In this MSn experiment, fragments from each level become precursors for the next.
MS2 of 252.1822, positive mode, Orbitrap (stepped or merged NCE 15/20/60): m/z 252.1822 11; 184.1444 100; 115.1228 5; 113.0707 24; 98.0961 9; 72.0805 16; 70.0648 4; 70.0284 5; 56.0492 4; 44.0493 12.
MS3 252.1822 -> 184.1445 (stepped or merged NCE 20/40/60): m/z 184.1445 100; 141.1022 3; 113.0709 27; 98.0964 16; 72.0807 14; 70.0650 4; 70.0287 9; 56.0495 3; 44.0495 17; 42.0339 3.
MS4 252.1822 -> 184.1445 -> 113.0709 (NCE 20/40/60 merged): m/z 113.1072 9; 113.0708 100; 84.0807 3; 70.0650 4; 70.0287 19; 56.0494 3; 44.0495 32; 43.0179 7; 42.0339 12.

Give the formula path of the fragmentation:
C12H22N5O+ -(C3H4N2)-> C9H18N3O+ -(C4H9N)-> C5H9N2O+
What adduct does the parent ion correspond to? [M+H]+. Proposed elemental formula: C12H21N5O. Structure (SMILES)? CCN1CCN(C(=O)NCCn2ccnc2)CC1.
